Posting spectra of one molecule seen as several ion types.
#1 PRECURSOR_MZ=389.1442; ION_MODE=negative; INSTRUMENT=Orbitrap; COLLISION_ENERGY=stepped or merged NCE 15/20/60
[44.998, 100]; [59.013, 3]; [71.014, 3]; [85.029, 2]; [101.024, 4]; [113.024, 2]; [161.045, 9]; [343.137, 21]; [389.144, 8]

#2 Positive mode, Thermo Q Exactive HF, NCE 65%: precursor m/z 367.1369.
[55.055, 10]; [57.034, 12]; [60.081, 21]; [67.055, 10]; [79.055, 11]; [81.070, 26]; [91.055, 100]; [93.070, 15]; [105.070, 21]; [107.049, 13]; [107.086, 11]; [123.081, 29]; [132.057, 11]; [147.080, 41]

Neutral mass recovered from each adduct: 344.1460 from 389.1442 as [M+HCOO]-, 344.1477 from 367.1369 as [M+Na]+.
Question: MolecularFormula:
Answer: C16H24O8
Question: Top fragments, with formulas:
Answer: from the [M+HCOO]- precursor, 343.137 C16H23O8-; 161.045 C6H9O5-; 101.024 C4H5O3-; 59.013 C2H3O2-; 44.998 CHO2-
Question: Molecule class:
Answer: Organooxygen compounds / Carbohydrates and carbohydrate conjugates
Question: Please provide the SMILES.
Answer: COc1ccc(C(OC2OC(CO)C(O)C(O)C2O)C(C)O)cc1
